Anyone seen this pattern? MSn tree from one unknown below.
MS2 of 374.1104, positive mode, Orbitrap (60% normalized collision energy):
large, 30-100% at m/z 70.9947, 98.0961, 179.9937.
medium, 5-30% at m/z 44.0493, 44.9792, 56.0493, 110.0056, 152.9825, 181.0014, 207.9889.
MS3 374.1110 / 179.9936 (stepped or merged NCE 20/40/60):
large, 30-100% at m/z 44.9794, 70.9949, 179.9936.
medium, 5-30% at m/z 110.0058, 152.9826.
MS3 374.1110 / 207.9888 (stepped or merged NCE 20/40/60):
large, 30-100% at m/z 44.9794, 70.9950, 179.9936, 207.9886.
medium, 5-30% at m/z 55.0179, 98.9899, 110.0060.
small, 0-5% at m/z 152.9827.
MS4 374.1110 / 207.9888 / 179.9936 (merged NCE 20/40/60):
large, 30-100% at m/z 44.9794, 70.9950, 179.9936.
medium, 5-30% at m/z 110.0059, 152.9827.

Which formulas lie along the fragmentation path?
C17H20N5OS2+, minus C9H14N4O gives C8H6NS2+
C17H20N5OS2+, minus C8H14N4 gives C9H6NOS2+, minus CO gives C8H6NS2+
- What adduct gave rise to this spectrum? [M+H]+
- Predicted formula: C17H19N5OS2
- Title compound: 2-[2-(thiophen-2-yl)-1,3-thiazol-4-yl]-1-{4-[(1H-1,2,3-triazol-1-yl)methyl]piperidin-1-yl}ethan-1-one
- Write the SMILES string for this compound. O=C(Cc1csc(-c2cccs2)n1)N1CCC(Cn2ccnn2)CC1
